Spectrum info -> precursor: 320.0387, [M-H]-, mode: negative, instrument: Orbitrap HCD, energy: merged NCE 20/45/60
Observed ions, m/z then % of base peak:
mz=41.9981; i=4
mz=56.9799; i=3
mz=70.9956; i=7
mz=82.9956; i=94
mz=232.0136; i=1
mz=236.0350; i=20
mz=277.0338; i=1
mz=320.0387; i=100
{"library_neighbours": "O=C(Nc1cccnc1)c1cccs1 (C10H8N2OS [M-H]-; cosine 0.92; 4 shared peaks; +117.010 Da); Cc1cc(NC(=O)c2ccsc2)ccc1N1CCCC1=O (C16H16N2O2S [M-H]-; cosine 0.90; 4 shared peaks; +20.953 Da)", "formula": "C18H11NO3S", "fragments": "236.0350 C14H6NO3-, 82.9956 C4H3S-, 41.9981 CNO-", "groups": "amide; benzene ring; thiophene", "smiles": "O=C(Nc1ccc2c(=O)c3ccccc3oc2c1)c1cccs1", "name": "N-(9-oxo-9H-xanthen-3-yl)thiophene-2-carboxamide"}
